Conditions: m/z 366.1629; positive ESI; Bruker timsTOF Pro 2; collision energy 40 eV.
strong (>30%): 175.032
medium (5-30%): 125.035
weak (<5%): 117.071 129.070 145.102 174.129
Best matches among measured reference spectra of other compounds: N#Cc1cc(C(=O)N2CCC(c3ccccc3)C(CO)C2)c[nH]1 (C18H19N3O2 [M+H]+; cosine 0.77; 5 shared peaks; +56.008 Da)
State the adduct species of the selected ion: [M+H]+
Possible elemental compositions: C18H21F2N3O3 (+1.4 ppm), C18H24ClF4N (+6.3 ppm), C13H27F4N3S2 (-7.2 ppm), C16H20F5N3O (+8.1 ppm); 69 CHNOPSFCl formulas within 10 ppm
Give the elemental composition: C18H21F2N3O3
Can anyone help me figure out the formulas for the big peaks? 175.032 C6H5F2N2O2+
Name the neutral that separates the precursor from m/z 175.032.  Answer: C12H17NO
SMILES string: Cn1nc(C(=O)N2CCC(c3ccccc3)C(CO)C2)cc1OC(F)F
